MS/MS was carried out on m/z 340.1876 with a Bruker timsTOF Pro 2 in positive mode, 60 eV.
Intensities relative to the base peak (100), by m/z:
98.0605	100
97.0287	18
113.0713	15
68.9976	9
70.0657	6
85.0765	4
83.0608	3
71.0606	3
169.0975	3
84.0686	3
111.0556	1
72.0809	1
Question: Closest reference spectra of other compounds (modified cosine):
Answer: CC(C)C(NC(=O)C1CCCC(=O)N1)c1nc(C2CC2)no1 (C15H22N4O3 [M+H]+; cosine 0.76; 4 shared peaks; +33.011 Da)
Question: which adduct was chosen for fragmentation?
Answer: [M+H]+
Question: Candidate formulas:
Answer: C19H24F3NO (-2.0 ppm), C16H25N3O5 (+2.7 ppm), C16H26ClN5O (-6.7 ppm), C11H23F2N7O3 (-8.0 ppm); 31 CHNOPSFCl formulas within 10 ppm
Question: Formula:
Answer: C16H25N3O5
Question: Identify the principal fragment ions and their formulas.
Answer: 113.0713 C5H9N2O+; 98.0605 C5H8NO+; 97.0287 C5H5O2+; 85.0765 C4H9N2+; 83.0608 C4H7N2+; 71.0606 C3H7N2+; 70.0657 C4H8N+; 68.9976 C3HO2+
Question: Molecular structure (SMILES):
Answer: CCC(C(=O)OC)C(=O)N1CCN(C(=O)C(=O)N2CCCC2)CC1
Question: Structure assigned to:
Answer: methyl 2-{4-[2-oxo-2-(pyrrolidin-1-yl)acetyl]piperazine-1-carbonyl}butanoate
